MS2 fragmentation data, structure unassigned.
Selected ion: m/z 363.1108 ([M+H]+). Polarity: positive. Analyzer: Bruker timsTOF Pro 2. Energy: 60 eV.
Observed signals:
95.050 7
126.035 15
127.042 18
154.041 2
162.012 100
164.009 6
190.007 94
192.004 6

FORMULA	C18H19ClN2O4
GROUPS	carboxylic acid; amide; benzene ring; pyridine; aryl chloride
SMILES	C1(C(CNC(=O)c2ccc(Cl)c3cccnc23)C(=O)O)CCOCC1
NAME	3-[(5-chloroquinolin-8-yl)formamido]-2-(oxan-4-yl)propanoic acid
